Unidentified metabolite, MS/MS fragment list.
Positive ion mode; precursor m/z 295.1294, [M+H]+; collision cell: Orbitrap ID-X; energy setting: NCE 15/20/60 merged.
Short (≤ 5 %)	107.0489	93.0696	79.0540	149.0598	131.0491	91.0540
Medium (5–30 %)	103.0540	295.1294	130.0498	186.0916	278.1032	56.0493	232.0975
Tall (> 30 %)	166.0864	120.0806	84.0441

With [M+H]+ as the ion type, we get M = 295.1294 - 1.0073 = 294.1221.
Formula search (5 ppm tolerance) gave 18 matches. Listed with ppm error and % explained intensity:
C14H18N2O5 +1.9 ppm, 100%
C12H20F2N2O2S +2.6 ppm, 90%
C15H14N6O -2.7 ppm, 63%
Formula C14H18N2O5 matches the most product ion signal (+1.9 ppm, 7 rings plus double bonds).
Product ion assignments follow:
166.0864 C9H12NO2+, loss of pyroglutamic acid (C5H7NO3)
130.0498 C5H8NO3+, loss of C9H11NO2
120.0806 C8H10N+, loss of C6H9NO5; phenylalanine immonium
103.0540 C8H7+, loss of C6H12N2O5
84.0441 C4H6NO+, loss of C10H13NO4
Bond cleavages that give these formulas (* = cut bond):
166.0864 *NC(Cc1ccccc1)C(=O)O
130.0498 *C(=O)CCC(N)C(=O)O
120.0806 *NC(*)Cc1ccccc1
103.0540 *C(*)Cc1ccccc1
What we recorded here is H-gamma-glu-phe-oh, with formula C14H18N2O5 and SMILES NC(CCC(=O)NC(Cc1ccccc1)C(=O)O)C(=O)O.
Pathway/superclass/class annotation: Amino acids and Peptides / Small peptides / Dipeptides
Give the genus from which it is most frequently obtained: Allium
